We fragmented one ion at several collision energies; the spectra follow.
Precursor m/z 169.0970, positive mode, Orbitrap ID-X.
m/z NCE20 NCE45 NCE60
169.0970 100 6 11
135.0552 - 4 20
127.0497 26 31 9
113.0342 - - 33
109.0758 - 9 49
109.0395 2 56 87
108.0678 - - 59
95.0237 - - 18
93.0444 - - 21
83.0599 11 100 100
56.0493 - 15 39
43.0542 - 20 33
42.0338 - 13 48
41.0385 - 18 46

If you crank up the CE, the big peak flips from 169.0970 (C8H13N2O2+) to 83.0599 (C4H7N2+).
ADDUCT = [M+H]+
FRAGMENTS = 135.0552 C7H7N2O+, 127.0497 C5H7N2O2+, 113.0342 C4H5N2O2+, 109.0758 C6H9N2+, 109.0395 C5H5N2O+, 108.0678 C6H8N2+, 95.0237 C4H3N2O+, 93.0444 C5H5N2+
FORMULA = C8H12N2O2
SMILES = Cc1[nH]nc(C(C)C)c1C(=O)O
